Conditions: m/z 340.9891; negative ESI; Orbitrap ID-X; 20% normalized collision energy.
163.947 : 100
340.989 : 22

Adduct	[M-H]-
Formula	C14H9Cl2FN2O3
Smiles	COC(=O)c1cccc(NC(=O)c2cc(F)c(Cl)nc2Cl)c1
